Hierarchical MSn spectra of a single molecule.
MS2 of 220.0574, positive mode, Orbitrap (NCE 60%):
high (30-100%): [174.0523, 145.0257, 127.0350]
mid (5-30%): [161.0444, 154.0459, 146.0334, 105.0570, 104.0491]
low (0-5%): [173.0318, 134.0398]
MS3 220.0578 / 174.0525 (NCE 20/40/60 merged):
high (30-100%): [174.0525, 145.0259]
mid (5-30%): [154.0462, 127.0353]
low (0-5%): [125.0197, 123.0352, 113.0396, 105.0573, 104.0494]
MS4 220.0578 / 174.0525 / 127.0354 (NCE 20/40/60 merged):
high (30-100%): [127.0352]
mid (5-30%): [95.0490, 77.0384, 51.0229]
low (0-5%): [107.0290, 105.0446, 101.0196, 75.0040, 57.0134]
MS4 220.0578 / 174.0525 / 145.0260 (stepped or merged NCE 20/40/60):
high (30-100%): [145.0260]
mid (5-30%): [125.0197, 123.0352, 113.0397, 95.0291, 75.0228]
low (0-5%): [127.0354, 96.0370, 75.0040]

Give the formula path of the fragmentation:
C9H9F3NO2+, minus CH2O2 gives C8H7F3N+, minus CH2FN gives C7H5F2+
C9H9F3NO2+, minus CH2O2 gives C8H7F3N+, minus CH3N gives C7H4F3+
1. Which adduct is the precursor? [M+H]+
2. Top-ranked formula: C9H8F3NO2
3. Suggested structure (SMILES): O=C(O)CNc1cccc(C(F)(F)F)c1
